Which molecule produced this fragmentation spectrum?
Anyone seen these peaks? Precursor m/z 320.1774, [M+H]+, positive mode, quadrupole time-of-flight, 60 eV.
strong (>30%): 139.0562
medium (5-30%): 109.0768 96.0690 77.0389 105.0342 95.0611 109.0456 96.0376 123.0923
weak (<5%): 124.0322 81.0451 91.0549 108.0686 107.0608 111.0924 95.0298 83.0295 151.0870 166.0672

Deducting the [M+H]+ adduct from the precursor gives 320.1774 - 1.0073 = 319.1701 Da.
formula_candidates=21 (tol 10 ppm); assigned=C17H22FN3O2; error=+1.6 ppm; rdbe=8
Annotated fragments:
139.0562 C8H8FO+, loss of C9H15N3O
109.0456 C7H6F+, loss of C10H17N3O2; fluorobenzyl
96.0690 C5H8N2+, loss of C12H15FNO2
96.0376 C6H5F+, loss of C11H18N3O2
77.0389 C6H5+, loss of C11H18FN3O2; phenyl
Fragments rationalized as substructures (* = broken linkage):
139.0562 *Cc1ccc(OC)c(F)c1
109.0456 *Cc1ccc(*)c(F)c1
96.0376 *c1ccc(*)c(F)c1
Pretty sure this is COc1ccc(CN(C)C(=O)Cn2ccnc2C(C)C)cc1F - formula checks out as C17H22FN3O2.
A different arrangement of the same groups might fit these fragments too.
